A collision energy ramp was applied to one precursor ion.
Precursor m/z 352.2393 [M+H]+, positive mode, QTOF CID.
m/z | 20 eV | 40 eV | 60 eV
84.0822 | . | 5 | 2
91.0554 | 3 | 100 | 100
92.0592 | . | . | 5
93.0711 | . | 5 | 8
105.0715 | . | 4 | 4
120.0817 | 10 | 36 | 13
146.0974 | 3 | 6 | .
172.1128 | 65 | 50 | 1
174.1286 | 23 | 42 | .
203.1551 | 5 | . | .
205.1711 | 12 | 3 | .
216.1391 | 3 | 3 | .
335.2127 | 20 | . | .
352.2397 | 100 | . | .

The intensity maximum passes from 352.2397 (C22H30N3O+) at low energy to 91.0554 (C7H7+) at high energy.
FORMULA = C22H29N3O
SMILES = C(N)(C(=O)N(C)C1CCN(Cc2ccccc2)CC1)c1ccccc1C
